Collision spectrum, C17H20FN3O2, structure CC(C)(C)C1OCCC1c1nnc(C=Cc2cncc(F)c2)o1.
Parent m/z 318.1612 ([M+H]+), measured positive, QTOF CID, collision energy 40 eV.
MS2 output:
110.040; 59 / 117.045; 16 / 122.041; 28 / 135.049; 16 / 137.051; 55 /
138.035; 30 / 147.036; 74 / 149.051; 14 / 165.046; 100 / 218.073; 15 /
232.087; 23 / 318.162; 25
